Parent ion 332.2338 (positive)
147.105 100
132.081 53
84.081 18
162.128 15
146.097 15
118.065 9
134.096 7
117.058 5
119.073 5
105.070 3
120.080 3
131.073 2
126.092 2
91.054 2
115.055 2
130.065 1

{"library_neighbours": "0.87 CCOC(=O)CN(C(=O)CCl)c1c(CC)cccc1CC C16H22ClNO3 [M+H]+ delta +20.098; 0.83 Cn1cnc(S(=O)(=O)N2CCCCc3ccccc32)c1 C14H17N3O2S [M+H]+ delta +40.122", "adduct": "[M+H]+", "neutral_mass": "331.2260", "formula": "C19H29N3O2", "precursor_ion": "C19H30N3O2+", "diagnostic_ions": "84.081 = tetrahydropyridinium (piperidine type)", "smiles": "CCc1ccc(CC)c(NCC(=O)N2CCCC(NC(C)=O)C2)c1", "instrument": "Bruker timsTOF Pro 2", "collision_energy": "60 eV", "ccs": "183.8"}
